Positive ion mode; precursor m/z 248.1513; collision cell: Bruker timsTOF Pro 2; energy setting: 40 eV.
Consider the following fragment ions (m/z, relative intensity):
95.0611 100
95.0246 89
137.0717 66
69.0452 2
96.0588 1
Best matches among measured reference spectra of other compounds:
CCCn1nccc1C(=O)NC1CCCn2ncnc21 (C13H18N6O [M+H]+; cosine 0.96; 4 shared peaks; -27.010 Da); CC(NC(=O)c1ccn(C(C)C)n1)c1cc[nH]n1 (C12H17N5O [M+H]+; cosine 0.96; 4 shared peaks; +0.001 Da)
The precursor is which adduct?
[M+H]+
What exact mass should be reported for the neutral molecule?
247.1433
Possible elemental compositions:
C9H18FN5O2 (-1.7 ppm), C12H17N5O (+2.9 ppm), C10H22N3O2P (-3.8 ppm), C12H25NS2 (+4.8 ppm), C7H17F4N5 (+8.2 ppm); 7 CHNOPSFCl formulas within 10 ppm
Give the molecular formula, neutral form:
C12H17N5O
Q: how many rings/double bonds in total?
7
Structure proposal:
CC(NC(=O)c1ccn(C(C)C)n1)c1ncc[nH]1
